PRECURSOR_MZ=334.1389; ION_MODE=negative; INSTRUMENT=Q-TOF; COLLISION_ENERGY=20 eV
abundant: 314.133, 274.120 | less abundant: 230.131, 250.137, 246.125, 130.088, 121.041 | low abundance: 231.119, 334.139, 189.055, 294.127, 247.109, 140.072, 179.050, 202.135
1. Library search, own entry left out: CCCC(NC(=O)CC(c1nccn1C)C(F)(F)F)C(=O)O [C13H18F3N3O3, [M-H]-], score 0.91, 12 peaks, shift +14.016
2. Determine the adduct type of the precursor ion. [M-H]-
3. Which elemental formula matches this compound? C14H20F3N3O3
4. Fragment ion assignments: 314.133 C14H18F2N3O3-; 274.120 C14H16N3O3-; 130.088 C6H12NO2-
5. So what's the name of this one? (2S)-4-methyl-2-[4,4,4-trifluoro-3-(1-methyl-1H-imidazol-2-yl)butanamido]pentanoic acid
6. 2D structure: N(C(=O)CC(c1nccn1C)C(F)(F)F)C(CC(C)C)C(=O)O
